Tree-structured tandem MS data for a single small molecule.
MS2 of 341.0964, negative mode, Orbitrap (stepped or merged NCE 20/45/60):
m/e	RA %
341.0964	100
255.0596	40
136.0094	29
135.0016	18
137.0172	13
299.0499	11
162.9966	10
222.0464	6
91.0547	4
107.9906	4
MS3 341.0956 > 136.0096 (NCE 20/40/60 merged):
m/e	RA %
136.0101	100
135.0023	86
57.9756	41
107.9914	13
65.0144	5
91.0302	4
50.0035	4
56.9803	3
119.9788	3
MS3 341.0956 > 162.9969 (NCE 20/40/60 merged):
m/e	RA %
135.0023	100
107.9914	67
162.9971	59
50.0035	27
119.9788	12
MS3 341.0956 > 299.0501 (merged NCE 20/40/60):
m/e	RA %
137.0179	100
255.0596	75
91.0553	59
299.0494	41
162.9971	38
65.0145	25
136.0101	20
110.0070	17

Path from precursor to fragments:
C18H17N2O3S- -(C12H13O3)-> C6H4N2S-
C18H17N2O3S- -(C3H6)-> C15H11N2O3S-
Question: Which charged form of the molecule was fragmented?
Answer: [M-H]-
Question: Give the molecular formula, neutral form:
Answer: C18H18N2O3S
Question: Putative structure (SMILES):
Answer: CC1=C(C(=O)OCc2ccccc2)C(c2ccsc2)NC(=O)N1C
